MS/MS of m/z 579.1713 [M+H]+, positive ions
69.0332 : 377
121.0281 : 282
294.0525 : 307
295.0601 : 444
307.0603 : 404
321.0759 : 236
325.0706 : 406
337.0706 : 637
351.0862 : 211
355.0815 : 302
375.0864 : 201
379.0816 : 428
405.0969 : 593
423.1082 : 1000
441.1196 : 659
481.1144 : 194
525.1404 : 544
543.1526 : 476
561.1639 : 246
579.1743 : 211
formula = C27H30O14
precursor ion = C27H31O14+
np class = Shikimates and Phenylpropanoids; Flavonoids
groups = phenol; alcohol; benzene ring
smiles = c1(-c2ccc(O)cc2)cc(=O)c2c(O)c(C3OC(C)C(O)C(O)C3O)c(O)c(C3OC(CO)C(O)C(O)C3O)c2o1
name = Isoviolanthin
main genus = Angiopteris
instrument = Orbitrap ID-X, MSn scans merged into one pseudo-MS2
collision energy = merged NCE 20/30/40/60
